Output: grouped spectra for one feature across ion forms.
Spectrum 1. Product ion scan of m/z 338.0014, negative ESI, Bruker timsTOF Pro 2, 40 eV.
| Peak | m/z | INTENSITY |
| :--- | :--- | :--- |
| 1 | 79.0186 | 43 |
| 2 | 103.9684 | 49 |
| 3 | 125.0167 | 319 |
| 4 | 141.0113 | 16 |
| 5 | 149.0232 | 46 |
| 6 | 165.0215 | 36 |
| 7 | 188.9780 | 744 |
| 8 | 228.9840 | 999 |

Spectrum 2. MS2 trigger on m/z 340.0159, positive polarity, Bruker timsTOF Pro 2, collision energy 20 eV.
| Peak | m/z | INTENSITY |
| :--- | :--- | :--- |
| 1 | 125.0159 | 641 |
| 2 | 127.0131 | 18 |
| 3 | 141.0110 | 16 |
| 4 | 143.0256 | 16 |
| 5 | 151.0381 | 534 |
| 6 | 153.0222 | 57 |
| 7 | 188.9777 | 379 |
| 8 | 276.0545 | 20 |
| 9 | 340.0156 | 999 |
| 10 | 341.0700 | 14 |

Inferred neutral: 339.0087 from 338.0014 as [M-H]-; 339.0086 from 340.0159 as [M+H]+
1. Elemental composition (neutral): C13H10ClN3O4S
2. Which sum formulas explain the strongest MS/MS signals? from the [M-H]- precursor, 188.9780 C7H6ClO2S-, 125.0167 C7H6Cl-
3. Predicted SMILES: Cc1c(Cl)cccc1S(=O)(=O)Nc1nnc(-c2ccco2)o1
